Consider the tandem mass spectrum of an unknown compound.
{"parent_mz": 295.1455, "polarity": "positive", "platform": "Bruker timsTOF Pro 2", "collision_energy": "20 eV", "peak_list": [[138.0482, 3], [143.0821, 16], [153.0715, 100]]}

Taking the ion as [M+H]+, the neutral mass is 295.1455 - 1.0073 = 294.1382 Da.
Formula: C15H19FN2O3, +0.9 ppm, RDBE 7 (one of 26 candidates at 10 ppm).
Formulas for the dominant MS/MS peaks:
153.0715 C9H10FO+, loss of C6H10N2O2
143.0821 C6H11N2O2+, loss of C9H9FO
The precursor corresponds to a C15H19FN2O3 species with structure COc1ccc(F)cc1C(C)NC(=O)C1CC(=O)N(C)C1.
